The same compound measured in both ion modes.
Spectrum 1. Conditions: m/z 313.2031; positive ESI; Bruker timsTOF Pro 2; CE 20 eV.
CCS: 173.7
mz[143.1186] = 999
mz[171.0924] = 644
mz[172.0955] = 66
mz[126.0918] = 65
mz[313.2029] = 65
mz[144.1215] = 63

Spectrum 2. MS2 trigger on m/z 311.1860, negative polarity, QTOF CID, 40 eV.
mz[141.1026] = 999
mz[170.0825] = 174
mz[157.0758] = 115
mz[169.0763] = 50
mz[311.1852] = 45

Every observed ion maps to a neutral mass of 312.1958 from 313.2031 as [M+H]+; 312.1933 from 311.1860 as [M-H]-.
Elemental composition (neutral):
C18H24N4O
Top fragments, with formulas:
from the [M-H]- precursor, 170.0825 C11H10N2-; 169.0763 C11H9N2-; 157.0758 C10H9N2-; 141.1026 C7H13N2O-
Which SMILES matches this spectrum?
Cc1cccc(-c2[nH]ncc2CN2CCCC(CC(N)=O)C2)c1
